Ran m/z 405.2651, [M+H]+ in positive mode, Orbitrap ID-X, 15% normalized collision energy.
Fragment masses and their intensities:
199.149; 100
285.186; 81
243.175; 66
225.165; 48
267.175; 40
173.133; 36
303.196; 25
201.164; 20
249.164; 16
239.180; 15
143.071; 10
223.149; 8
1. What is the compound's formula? C24H36O5
2. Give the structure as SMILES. CCC(C)C(=O)OC1CC(C)C=C2C=CC(C)C(CCC3CC(O)CC(=O)O3)C21
3. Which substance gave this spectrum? lovastatin
